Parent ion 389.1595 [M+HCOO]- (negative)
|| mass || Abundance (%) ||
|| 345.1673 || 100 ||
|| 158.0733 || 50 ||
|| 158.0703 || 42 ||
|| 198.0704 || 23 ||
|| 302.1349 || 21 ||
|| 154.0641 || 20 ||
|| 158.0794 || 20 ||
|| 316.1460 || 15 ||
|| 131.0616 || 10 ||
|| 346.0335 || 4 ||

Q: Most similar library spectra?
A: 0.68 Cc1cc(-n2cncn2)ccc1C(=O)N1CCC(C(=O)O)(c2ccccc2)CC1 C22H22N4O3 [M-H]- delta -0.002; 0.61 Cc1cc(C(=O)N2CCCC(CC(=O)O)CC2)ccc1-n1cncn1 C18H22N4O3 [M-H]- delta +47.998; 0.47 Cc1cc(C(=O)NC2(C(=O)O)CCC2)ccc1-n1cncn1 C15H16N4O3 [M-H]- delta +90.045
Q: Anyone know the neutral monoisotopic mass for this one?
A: 344.1597
Q: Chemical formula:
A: C16H20N6O3
Q: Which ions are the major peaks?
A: 345.1673 C16H21N6O3-, 158.0733 C9H8N3-, 154.0641 C6H8N3O2-, 131.0616 C8H7N2-
Q: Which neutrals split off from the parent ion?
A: CO2 (carbon dioxide) to 345.1673
Q: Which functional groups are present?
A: carboxylic acid, amide, piperidine, alkyne
Q: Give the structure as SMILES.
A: C#CCCC1(CCC(=O)N2CCCC(n3cc(C(=O)O)nn3)C2)N=N1
Q: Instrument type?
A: Bruker timsTOF Pro 2
Q: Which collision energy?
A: 20/40/60 eV combined
Q: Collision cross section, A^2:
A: 204.0
